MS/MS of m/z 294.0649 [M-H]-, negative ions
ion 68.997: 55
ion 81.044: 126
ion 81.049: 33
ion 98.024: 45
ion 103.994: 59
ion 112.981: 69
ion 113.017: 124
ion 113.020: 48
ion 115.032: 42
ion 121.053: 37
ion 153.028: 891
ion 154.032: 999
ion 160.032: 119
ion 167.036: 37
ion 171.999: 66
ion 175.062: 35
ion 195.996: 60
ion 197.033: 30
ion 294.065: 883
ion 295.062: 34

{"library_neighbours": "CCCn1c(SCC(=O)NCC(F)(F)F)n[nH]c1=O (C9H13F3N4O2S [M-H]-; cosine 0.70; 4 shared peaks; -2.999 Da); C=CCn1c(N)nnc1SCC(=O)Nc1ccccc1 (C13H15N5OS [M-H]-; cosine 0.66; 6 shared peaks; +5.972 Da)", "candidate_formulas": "C9H12F3N5OS (+2.4 ppm), C14H17NO2S2 (+7.1 ppm), C19H9N3O (-8.1 ppm), C7H16ClF2N3O5 (-8.4 ppm); 44 CHNOPSFCl formulas within 10 ppm", "formula": "C9H12F3N5OS", "fragments": "103.994 C3F2NO-; 68.997 CF3-", "smiles": "C=CCn1c(N)nnc1SCC(=O)NCC(F)(F)F", "instrument": "Bruker timsTOF Pro 2", "collision_energy": "stepped 20/40 eV", "ccs": "160.8"}
